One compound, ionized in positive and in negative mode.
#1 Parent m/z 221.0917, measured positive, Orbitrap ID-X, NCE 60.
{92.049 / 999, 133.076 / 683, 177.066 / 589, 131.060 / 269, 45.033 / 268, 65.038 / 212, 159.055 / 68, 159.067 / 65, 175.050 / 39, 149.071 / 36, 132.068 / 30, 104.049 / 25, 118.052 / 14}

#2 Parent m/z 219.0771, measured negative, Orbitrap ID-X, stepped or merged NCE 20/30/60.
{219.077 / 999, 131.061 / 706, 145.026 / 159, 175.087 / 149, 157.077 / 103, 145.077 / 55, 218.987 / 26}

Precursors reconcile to 220.0844 from 221.0917 as [M+H]+, 220.0844 from 219.0771 as [M-H]-.
formula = C11H12N2O3
fragments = from the [M+H]+ precursor, 177.066 C9H9N2O2+, 159.055 C9H7N2O+, 133.076 C8H9N2+, 131.060 C8H7N2+, 45.033 C2H5O+
smiles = Cc1nc2cc(C(=O)O)ccc2n1CCO
